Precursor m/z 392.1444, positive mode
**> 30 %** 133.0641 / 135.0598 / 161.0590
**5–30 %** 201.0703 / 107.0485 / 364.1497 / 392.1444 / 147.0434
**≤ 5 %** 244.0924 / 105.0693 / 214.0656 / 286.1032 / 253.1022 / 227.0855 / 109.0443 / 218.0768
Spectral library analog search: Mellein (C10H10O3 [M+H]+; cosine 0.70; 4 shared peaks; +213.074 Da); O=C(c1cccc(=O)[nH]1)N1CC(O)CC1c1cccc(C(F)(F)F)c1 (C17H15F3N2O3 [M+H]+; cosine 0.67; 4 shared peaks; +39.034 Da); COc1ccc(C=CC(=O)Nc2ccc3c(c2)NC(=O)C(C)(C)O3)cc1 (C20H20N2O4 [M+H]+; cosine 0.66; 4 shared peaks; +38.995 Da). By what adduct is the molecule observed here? [M+H-H2O]+. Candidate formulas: C13H28N7O2PS2 (-1.6 ppm), C24H21F2NO3 (-3.1 ppm), C22H23N3O3S (+4.1 ppm); 73 CHNOPSFCl formulas within 5 ppm. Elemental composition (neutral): C24H21F2NO3. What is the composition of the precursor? C24H20F2NO2+. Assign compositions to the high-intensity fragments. 161.0590 C10H9O2+, 135.0598 C9H8F+, 133.0641 C9H9O+. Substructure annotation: lactam, phenol, alcohol, benzene ring, aryl fluoride. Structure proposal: c1cc(N2C(=O)C(CCC(O)c3ccc(F)cc3)C2c2ccc(O)cc2)ccc1F. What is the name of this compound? 1-(4-Fluorophenyl)-3-(3-(4-fluorophenyl)-3-hydroxypropyl)-4-(4-hydroxyphenyl)azetidin-2-one. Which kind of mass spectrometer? Orbitrap ID-X. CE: NCE 30%.
